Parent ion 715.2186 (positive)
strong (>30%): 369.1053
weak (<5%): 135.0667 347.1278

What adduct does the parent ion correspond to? [2M+Na]+. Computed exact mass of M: 346.1140. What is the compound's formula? C15H17F3N2O4. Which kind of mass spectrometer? Bruker timsTOF Pro 2. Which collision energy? stepped 20/40/60 eV. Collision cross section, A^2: 244.2.
